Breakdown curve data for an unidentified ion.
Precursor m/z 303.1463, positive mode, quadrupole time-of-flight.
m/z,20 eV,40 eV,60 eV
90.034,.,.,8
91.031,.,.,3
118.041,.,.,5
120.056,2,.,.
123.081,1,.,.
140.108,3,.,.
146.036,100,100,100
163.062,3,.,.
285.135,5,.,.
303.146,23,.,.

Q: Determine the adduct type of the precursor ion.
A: [M+H]+
Q: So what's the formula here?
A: C15H18N4O3
Q: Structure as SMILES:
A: O=C(NC1CC(O)C12CCOCC2)c1cnn2ncccc12
